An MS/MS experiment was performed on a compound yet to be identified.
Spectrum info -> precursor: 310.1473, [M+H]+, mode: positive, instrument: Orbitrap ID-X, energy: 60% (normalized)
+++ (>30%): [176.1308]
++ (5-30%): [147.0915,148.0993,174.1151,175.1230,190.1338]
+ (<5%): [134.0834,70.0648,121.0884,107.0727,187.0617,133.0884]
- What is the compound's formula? C14H17F2N5O
- Functional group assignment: aniline nitrogen; pyridine; pyrrolidine
- Assigned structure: Cc1cc(CNc2nnc(C(F)F)o2)cc(N2CCCC2)n1
